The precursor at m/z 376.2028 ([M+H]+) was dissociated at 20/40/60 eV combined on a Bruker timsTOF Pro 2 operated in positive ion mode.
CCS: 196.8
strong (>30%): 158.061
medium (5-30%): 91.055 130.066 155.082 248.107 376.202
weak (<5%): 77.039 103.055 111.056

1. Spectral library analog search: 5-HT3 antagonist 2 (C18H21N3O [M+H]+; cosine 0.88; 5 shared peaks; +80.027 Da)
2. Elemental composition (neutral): C23H25N3O2
3. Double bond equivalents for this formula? 13
4. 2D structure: Cn1cc(C(=O)N2CC3OCCN(Cc4ccccc4)C3C2)c2ccccc21
